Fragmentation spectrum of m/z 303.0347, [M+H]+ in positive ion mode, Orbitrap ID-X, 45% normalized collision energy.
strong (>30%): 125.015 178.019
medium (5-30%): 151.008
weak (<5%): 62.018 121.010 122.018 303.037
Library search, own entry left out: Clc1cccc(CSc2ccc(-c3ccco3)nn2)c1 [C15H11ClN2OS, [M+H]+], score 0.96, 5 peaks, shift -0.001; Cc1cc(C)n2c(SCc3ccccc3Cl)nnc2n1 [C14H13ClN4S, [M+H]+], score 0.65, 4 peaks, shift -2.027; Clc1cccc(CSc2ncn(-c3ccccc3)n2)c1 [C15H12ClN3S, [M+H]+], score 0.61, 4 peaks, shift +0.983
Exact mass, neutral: 302.0281
What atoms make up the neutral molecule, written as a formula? C15H11ClN2OS
Main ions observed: 178.019 C8H6N2OS+, 125.015 C7H6Cl+
2D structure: c1(=S)[nH]c2ccccc2c(=O)n1Cc1ccccc1Cl
